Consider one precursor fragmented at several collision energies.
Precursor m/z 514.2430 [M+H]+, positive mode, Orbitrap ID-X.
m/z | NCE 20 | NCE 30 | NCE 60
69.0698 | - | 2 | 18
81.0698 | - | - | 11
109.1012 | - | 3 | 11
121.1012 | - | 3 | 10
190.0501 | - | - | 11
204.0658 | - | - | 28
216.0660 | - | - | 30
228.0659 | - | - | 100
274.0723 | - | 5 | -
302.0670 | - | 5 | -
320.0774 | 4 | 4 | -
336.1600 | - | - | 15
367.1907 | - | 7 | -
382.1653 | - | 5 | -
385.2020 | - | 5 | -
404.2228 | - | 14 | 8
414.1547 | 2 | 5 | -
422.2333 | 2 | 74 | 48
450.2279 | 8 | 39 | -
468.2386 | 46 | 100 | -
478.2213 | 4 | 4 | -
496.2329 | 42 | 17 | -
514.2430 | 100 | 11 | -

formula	C28H35NO8
smiles	CC(C)=CCCC1(C)Oc2cc3c(c4c2C2C(O4)C(C)(O)CCC21)CN(C(CCC(=O)O)C(=O)O)C3=O
